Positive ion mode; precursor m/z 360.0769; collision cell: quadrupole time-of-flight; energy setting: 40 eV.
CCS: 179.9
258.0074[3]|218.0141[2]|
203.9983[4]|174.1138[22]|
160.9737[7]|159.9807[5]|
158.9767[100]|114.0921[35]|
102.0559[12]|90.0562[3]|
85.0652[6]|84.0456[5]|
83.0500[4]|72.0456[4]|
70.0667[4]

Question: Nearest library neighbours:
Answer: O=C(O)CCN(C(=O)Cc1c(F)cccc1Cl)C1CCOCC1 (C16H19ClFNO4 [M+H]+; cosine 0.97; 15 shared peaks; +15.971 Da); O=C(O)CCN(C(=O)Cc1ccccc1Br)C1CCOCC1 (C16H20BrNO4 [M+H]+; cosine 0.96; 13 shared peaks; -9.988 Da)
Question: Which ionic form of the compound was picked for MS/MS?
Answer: [M+H]+
Question: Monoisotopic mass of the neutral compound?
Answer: 359.0691
Question: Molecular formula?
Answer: C16H19Cl2NO4
Question: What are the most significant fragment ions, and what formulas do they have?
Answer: 174.1138 C8H16NO3+; 158.9767 C7H5Cl2+; 114.0921 C6H12NO+; 102.0559 C4H8NO2+; 85.0652 C5H9O+
Question: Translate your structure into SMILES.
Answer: O=C(O)CCN(C(=O)Cc1ccc(Cl)c(Cl)c1)C1CCOCC1
